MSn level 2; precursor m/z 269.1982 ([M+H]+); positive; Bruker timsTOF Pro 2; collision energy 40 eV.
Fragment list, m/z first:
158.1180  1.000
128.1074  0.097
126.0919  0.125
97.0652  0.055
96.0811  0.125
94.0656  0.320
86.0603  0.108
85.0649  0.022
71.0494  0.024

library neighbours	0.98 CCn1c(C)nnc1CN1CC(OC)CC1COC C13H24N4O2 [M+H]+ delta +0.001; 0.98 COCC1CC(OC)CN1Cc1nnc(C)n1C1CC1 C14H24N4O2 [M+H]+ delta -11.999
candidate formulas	C10H25FN4O3 (-0.5 ppm), C13H24N4O2 (+3.7 ppm), C8H25ClN8 (+6.9 ppm), C8H22F2N8 (-9.8 ppm)
formula	C13H24N4O2
precursor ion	C13H25N4O2+
rdbe	4
name	5-{[(2S,4S)-4-methoxy-2-(methoxymethyl)pyrrolidin-1-yl]methyl}-1-propyl-1H-1,2,4-triazole
smiles	CCCn1ncnc1CN1CC(OC)CC1COC
